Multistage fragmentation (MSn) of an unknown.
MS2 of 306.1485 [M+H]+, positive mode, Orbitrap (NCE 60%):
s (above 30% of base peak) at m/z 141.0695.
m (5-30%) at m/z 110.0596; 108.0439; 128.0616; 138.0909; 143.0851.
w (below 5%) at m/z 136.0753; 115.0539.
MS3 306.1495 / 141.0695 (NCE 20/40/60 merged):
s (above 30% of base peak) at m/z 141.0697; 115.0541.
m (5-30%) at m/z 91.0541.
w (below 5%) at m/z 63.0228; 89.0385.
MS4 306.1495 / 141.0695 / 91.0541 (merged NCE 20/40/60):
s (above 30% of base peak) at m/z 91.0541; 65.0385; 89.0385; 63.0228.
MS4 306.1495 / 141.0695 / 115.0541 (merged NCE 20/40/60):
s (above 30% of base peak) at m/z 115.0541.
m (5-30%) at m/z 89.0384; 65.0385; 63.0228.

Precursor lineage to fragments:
C20H20NO2+, minus C9H11NO2 gives C11H9+, minus C4H2 gives C7H7+
C20H20NO2+, minus C9H11NO2 gives C11H9+, minus C2H2 gives C9H7+
Identify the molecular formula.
C20H19NO2
Output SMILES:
c1(CC(=O)Nc2ccc(OCC)cc2)cccc2ccccc12
